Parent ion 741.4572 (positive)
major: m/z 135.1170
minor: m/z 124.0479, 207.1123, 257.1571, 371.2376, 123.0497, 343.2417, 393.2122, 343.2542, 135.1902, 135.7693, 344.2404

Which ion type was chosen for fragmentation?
[2M+H]+
Which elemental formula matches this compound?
C22H30N2O3
Structure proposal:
CCc1occc1C(=O)N1CCN(C(=O)C23CC4CC(CC(C4)C2)C3)CC1
Common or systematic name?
1-(adamantane-1-carbonyl)-4-(2-ethylfuran-3-carbonyl)piperazine
Instrument:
Bruker timsTOF Pro 2
Which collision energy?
60 eV
Collision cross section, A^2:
280.2
